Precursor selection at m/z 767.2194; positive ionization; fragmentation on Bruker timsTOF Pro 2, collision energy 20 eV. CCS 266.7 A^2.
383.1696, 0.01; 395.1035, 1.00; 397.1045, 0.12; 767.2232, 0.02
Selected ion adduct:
[2M+Na]+
What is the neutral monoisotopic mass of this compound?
372.1144
Anyone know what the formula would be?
C19H20N2O4S
Determine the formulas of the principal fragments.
395.1035 C19H20N2NaO4S+
